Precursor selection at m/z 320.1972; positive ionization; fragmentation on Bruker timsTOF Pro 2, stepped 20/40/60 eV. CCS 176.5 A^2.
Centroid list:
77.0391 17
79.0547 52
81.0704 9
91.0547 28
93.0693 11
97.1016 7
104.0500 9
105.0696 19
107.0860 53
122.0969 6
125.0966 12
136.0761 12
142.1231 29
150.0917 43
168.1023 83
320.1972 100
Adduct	[M+H]+
Formula	C17H25N3O3
Smiles	COc1ncccc1CCNC(=O)N1CC2CCC1C(CO)C2
Name	6-(hydroxymethyl)-N-[2-(2-methoxypyridin-3-yl)ethyl]-2-azabicyclo[2.2.2]octane-2-carboxamide
